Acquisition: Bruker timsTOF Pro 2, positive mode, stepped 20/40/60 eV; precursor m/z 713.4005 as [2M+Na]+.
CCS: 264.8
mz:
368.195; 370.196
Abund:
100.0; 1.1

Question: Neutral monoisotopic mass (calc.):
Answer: 345.2052
Question: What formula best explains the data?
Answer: C19H27N3O3
Question: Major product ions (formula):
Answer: 368.195 C19H27N3NaO3+
